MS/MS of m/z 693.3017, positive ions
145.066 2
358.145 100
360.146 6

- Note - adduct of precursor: [2M+Na]+
- Provide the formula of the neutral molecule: C18H25NO3S
- Key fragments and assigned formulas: 358.145 C18H25NNaO3S+
- Which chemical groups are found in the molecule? amide; sulfone; benzene ring
- Top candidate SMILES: CC(C)c1ccc(C2CC2C(=O)N2CCCS(=O)(=O)CC2)cc1
- Which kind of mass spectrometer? Bruker timsTOF Pro 2
- Collision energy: 60 eV
- CCS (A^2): 262.1
